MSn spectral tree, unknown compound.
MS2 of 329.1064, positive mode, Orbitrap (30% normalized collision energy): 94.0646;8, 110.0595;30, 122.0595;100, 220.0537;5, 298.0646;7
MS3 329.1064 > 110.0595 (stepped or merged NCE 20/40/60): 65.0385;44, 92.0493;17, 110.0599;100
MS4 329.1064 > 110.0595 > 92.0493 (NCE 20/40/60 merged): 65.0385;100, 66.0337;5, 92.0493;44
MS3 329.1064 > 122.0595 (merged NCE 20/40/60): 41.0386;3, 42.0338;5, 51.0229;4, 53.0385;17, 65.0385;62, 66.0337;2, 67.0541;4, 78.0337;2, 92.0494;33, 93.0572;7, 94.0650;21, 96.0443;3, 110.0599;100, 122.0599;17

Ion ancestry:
C16H17N4O2S+ -(C10H9N3OS)-> C6H8NO+ -(H2O)-> C6H6N+
C16H17N4O2S+ -(C9H9N3OS)-> C7H8NO+
adduct	[M+H]+
formula	C16H16N4O2S
smiles	COc1ncccc1CN(C)C(=O)c1cc(-c2cccs2)[nH]n1
name	N-[(2-METHOXYPYRIDIN-3-YL)METHYL]-N-METHYL-3-(THIOPHEN-2-YL)-1H-PYRAZOLE-5-CARBOXAMIDE
